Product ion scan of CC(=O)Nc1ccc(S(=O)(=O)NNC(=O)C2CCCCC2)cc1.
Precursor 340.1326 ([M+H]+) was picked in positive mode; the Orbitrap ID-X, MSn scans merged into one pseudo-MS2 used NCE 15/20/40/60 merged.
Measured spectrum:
strong (>30%): 55.054 83.085 111.080
medium (5-30%): 140.016 340.133
weak (<5%): 65.038 93.057 108.044 134.060 182.027 198.022 200.037
